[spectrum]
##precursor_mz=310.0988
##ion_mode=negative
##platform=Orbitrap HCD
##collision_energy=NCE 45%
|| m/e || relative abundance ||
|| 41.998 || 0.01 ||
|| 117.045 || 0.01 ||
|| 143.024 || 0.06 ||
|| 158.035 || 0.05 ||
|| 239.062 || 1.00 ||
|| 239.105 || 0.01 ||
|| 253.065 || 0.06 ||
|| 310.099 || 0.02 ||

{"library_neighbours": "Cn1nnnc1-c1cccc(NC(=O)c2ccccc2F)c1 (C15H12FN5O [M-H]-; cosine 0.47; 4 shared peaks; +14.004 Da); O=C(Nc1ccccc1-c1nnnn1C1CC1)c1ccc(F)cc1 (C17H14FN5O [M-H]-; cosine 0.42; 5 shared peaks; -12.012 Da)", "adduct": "[M-H]-", "formula": "C17H14FN3O2", "precursor_ion": "C17H13FN3O2-", "groups": "amide; benzene ring; aryl fluoride", "smiles": "CCc1nnc(-c2ccc(NC(=O)c3ccc(F)cc3)cc2)o1"}
